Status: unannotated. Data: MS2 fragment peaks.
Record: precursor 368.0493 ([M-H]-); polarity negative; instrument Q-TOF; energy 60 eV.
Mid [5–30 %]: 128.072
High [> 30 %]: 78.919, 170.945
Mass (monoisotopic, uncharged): 369.0576. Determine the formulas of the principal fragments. 170.945 C6H4BrO-; 128.072 C6H10NO2-; 78.919 Br-. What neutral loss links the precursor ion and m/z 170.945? C10H15NO3. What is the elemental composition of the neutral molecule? C16H20BrNO4. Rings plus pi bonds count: 7. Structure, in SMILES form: O=C(O)C1CCN(C(=O)CCCOc2ccccc2Br)CC1.
